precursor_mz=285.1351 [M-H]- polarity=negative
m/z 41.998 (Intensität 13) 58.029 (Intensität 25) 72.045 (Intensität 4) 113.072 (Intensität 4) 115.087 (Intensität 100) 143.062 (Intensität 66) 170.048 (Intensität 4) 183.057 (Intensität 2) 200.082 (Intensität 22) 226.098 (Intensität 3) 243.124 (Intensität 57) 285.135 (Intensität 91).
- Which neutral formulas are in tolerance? C12H22ClF3N2 (+0.1 ppm), C10H19ClN8 (+0.9 ppm), C15H18N4O2 (-2.1 ppm), C10H18F4N4O (+2.5 ppm), C7H20ClFN8O (-3.1 ppm); 12 CHNOPSFCl formulas within 5 ppm
- Empirical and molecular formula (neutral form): C15H18N4O2
- For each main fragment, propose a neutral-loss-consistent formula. 243.124 C13H15N4O-, 200.082 C11H10N3O-, 143.062 C9H7N2-, 115.087 C5H11N2O-, 58.029 C2H4NO-
- List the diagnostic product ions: 41.998 = cyanate
- SMILES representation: CC(=O)NCCN(C)C(=O)c1ccccc1-c1ncc[nH]1
- Instrument: Orbitrap ID-X
- CE: merged NCE 20/30/60
